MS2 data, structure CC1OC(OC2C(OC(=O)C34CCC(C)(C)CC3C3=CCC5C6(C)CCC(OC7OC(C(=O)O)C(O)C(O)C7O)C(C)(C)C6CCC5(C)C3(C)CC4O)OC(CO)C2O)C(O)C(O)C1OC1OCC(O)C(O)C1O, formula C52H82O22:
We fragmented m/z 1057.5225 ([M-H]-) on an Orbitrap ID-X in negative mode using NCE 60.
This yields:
71.0133 23 C3H3O2-
75.0084 60 C2H3O3-
85.0292 100 C4H5O2-
113.0242 32 C5H5O3-
